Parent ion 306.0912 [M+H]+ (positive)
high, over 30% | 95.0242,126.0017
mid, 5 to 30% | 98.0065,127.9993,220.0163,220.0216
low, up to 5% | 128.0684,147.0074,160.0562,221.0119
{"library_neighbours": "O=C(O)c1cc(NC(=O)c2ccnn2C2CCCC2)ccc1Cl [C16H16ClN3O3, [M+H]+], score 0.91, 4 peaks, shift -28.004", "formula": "C14H15N3O3S", "smiles": "O=C(O)c1csc(NC(=O)c2ccnn2C2CCCC2)c1", "instrument": "Bruker timsTOF Pro 2", "collision_energy": "40 eV", "ccs": "173.6"}
